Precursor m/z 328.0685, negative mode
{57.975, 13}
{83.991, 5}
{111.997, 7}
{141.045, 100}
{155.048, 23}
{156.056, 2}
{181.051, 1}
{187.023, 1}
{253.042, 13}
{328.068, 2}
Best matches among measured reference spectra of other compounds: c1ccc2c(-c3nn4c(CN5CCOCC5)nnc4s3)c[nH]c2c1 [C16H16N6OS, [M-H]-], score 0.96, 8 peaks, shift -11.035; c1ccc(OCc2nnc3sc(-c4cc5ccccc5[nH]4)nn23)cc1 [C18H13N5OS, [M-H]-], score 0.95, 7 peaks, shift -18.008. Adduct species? [M-H]-. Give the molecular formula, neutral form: C15H15N5S2. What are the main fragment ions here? 253.042 C12H7N5S-. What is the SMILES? CCCSCc1nnc2sc(-c3cc4ccccc4[nH]3)nn12. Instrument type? Orbitrap ID-X. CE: NCE 45.
